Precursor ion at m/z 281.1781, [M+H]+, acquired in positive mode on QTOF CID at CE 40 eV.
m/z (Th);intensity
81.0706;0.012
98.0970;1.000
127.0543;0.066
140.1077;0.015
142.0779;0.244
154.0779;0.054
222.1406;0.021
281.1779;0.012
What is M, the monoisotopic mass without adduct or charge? 280.1699
Which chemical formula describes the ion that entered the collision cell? C14H22FN4O+
Annotate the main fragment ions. 154.0779 C7H9FN3+, 142.0779 C6H9FN3+, 98.0970 C6H12N+
Which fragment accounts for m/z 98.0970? C6H12N+
How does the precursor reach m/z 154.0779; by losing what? C7H13NO
Suggest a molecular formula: C14H21FN4O
Q: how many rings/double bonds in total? 6
List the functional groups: amide; aniline nitrogen; piperidine; pyrimidine; aryl fluoride
Enter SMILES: CCc1ncnc(NCC2CCN(C(C)=O)CC2)c1F
